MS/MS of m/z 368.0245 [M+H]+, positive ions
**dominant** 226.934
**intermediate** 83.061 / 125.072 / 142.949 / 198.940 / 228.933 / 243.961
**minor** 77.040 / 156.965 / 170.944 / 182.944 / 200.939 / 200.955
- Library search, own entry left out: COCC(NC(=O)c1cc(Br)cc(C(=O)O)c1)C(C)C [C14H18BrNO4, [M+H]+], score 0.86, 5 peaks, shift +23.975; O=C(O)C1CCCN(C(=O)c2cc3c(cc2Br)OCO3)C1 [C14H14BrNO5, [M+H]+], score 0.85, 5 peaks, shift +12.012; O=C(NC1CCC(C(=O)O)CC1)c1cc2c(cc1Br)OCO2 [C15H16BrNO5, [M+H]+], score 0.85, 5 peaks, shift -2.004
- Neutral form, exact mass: 367.0168
- What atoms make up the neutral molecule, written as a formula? C14H14BrN3O4
- Predicted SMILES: Cc1nc(C(C)(C)NC(=O)c2cc(Br)cc(C(=O)O)c2)no1
- Instrument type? Bruker timsTOF Pro 2
- CE: 40 eV
- Collision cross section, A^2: 180.0
